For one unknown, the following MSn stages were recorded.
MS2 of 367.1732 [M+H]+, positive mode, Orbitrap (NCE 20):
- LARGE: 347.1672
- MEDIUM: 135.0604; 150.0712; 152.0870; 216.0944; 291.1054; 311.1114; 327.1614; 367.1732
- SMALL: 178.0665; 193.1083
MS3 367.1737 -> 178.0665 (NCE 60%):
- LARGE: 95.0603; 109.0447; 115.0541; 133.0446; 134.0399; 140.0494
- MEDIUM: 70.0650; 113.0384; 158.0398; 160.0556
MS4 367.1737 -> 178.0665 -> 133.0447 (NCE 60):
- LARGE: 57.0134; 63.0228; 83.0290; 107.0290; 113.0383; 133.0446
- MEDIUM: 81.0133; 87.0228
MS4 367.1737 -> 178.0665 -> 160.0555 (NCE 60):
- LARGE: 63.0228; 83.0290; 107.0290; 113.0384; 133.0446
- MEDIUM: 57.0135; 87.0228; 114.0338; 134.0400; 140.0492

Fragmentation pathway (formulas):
C18H22F3N4O+ -(C8H13F2N3)-> C10H9FNO+ -(CH3NO)-> C9H6F+
C18H22F3N4O+ -(C8H13F2N3)-> C10H9FNO+ -(H2O)-> C10H7FN+
Formula	C18H21F3N4O
Smiles	CC(C)Cn1ncc(NC(=O)N2CCc3cc(F)ccc3C2)c1C(F)F
